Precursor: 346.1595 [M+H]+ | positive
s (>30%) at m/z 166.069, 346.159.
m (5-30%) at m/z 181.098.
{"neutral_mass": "345.1511", "formula": "C18H23N3O2S", "fragments": "181.098 C9H13N2O2+; 166.069 C9H12NS+", "groups": "amide; pyridine; thiazole", "smiles": "CCN(Cc1nc2c(s1)CC(C)CC2)C(=O)c1cccc(=O)n1C", "instrument": "Bruker timsTOF Pro 2", "collision_energy": "20 eV", "ccs": "184.9"}
